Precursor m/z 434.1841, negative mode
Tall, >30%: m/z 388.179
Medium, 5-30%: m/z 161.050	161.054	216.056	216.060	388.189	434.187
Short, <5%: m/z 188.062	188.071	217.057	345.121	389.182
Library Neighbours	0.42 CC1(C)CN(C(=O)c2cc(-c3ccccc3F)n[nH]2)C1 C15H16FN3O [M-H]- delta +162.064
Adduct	[M+HCOO]-
Formula	C19H24FN5O3
Fragments	388.179 C19H23FN5O3-; 216.060 C11H7FN3O-
Smiles	CN(C)C(=O)C1CCC(CNC(=O)NCc2ccc(-n3ccnc3)c(F)c2)O1
Name	5-{[({[3-fluoro-4-(1H-imidazol-1-yl)phenyl]methyl}carbamoyl)amino]methyl}-N,N-dimethyloxolane-2-carboxamide
Instrument	Bruker timsTOF Pro 2
Collision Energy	20/40/60 eV combined
Ccs	204.1
